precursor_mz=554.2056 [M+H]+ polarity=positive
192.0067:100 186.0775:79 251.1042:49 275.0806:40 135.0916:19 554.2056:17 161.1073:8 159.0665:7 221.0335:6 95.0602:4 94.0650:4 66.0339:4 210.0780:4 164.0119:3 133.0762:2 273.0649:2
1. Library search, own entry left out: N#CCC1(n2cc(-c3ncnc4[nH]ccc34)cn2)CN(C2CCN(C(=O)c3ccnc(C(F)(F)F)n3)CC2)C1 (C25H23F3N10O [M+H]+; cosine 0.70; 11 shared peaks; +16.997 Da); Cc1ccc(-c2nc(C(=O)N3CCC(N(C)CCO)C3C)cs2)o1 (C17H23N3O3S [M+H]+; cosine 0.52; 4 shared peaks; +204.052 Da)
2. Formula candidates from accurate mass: C28H38ClFNO3PS (+0.1 ppm), C30H36ClN3OS2 (-0.9 ppm), C28H37Cl2NO6 (-2.7 ppm), C26H23F4N9O (+3.9 ppm); 230 CHNOPSFCl formulas within 5 ppm
3. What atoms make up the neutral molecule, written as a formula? C26H23F4N9O
4. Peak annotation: 275.0806 C12H11F4N2O+, 221.0335 C8H5F4N2O+, 192.0067 C7H2F4NO+, 186.0775 C9H8N5+, 161.1073 C10H13N2+, 159.0665 C8H7N4+, 135.0916 C8H11N2+, 95.0602 C5H7N2+
5. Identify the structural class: Pyridines and derivatives / Pyridinecarboxylic acids and derivatives
6. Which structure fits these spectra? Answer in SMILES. c1(C(F)(F)F)nccc(C(=O)N2CCC(N3CC(CC#N)(n4cc(-c5ncnc6[nH]ccc56)cn4)C3)CC2)c1F
7. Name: Itacitinib
8. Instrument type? Orbitrap ID-X
9. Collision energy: stepped or merged NCE 20/45/60
